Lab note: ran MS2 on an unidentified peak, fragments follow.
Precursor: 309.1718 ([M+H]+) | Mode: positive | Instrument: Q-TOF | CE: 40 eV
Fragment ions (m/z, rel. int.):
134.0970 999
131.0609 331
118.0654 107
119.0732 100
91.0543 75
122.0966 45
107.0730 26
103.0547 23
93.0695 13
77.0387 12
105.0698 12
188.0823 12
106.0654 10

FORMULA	C18H20N4O
SMILES	CN(C)c1ccccc1CNC(=O)Cn1ncc2ccccc21
